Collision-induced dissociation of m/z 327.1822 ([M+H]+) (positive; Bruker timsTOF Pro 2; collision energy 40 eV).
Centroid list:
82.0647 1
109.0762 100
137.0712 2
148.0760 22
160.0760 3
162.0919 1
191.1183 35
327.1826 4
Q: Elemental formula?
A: C18H22N4O2
Q: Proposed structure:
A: CC(C(=O)N1CC2CC(C1)c1cccc(=O)n1C2)c1cnn(C)c1
Q: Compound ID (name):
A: (1R,9S)-11-[2-(1-methyl-1H-pyrazol-4-yl)propanoyl]-7,11-diazatricyclo[7.3.1.0,2,7]trideca-2,4-dien-6-one
